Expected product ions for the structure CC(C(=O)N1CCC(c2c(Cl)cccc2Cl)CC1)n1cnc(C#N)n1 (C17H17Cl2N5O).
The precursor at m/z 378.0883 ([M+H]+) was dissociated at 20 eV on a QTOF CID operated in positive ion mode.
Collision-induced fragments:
mz:228.035 ab:88
mz:256.066 ab:35
mz:284.060 ab:21
mz:378.089 ab:100
Collision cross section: 192.1
